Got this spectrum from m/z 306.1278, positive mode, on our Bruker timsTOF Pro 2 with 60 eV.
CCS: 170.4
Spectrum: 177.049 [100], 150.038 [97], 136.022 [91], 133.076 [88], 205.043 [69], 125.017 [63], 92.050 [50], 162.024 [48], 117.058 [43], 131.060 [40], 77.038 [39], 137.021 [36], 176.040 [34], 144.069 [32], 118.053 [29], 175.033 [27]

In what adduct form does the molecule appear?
[M+H]+
So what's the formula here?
C15H19N3O2S
DBE:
8
Groups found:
amide, alcohol, thiazole
Proposed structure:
Cc1cc(C(=O)N(CCO)C2CC2)c(C)n1-c1nccs1
